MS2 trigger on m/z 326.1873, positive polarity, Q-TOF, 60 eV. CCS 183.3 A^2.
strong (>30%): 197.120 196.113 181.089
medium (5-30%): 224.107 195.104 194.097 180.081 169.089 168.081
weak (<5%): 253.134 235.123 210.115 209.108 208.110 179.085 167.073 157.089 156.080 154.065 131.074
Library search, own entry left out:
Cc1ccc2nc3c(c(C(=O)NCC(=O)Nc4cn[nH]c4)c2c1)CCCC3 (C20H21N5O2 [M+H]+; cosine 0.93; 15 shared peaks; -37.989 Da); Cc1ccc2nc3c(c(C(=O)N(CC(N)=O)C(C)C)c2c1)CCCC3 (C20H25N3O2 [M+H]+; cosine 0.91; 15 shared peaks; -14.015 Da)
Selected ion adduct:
[M+H]+
Mass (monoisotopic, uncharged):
325.1790
Formula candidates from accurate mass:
C14H26F3N3S (+0.2 ppm), C16H24FN3O3 (-0.4 ppm), C18H28ClNO2 (-2.6 ppm), C19H23N3O2 (+3.1 ppm), C16H27N3O2S (-7.3 ppm); 27 CHNOPSFCl formulas within 10 ppm
Proposed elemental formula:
C19H23N3O2
Annotated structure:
CCNC(=O)CNC(=O)c1c2c(nc3ccc(C)cc13)CCCC2
